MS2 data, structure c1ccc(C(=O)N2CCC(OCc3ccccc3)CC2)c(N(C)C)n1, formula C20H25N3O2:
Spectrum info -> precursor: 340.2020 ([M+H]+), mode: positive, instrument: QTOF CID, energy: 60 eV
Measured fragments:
High	78.0346 [C5H4N+] / 80.0502 [C5H6N+] / 94.0655 [C6H8N+] / 121.0765 [C7H9N2+] / 149.0716 [C8H9N2O+]
Mid	92.0500 [C6H6N+] / 104.0500 [C7H6N+]
